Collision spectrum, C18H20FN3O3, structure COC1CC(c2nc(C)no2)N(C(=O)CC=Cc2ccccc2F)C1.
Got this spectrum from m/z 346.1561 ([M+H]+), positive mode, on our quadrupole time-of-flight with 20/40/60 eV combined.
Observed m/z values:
	100.0764 = 100 [C5H10NO+]
	135.0613 = 62 [C9H8F+]
	68.0498 = 37 [C4H6N+]
	184.1088 = 33
	346.1569 = 33 [C18H21FN3O3+]
	115.0551 = 27
	133.0455 = 15 [C9H6F+]
	163.0561 = 15 [C10H8FO+]
	109.0455 = 14 [C7H6F+]
	145.0458 = 9 [C10H6F+]
	262.1241 = 7 [C15H17FNO2+]
Collision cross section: 180.8
